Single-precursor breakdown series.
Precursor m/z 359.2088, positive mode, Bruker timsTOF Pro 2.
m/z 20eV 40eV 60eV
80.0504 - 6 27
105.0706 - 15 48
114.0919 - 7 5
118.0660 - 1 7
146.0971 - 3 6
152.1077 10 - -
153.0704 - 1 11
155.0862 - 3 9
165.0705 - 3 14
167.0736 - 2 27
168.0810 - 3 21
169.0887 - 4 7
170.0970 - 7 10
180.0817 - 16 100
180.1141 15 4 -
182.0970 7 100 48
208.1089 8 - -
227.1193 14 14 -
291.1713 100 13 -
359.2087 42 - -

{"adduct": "[M+H]+", "fragments": "291.1713 C16H23N2O3+, 227.1193 C14H15N2O+, 180.1141 C9H14N3O+, 105.0706 C8H9+, 80.0504 C5H6N+", "formula": "C19H26N4O3", "smiles": "COCc1ccccc1CNC(=O)CN1CC(OC)CC1c1ncc[nH]1"}
